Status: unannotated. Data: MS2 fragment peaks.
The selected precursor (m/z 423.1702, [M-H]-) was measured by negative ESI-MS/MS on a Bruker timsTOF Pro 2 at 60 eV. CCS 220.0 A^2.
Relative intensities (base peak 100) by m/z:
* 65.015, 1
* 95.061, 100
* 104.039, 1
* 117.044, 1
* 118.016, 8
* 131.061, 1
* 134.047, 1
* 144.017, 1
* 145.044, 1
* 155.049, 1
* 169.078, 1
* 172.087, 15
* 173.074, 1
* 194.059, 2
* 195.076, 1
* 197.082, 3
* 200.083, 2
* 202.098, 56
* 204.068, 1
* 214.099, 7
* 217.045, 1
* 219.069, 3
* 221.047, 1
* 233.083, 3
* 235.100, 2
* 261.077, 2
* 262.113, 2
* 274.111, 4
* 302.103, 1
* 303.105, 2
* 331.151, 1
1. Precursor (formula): C22H24ClN6O-
2. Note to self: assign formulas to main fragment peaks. 202.098 C11H12N3O-, 172.087 C10H10N3-, 95.061 C5H7N2-
3. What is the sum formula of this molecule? C22H25ClN6O
4. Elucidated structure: Cc1cc(C)n(-c2ccc(CNc3ncc(C(=O)N4CCCCC4)cc3Cl)cn2)n1
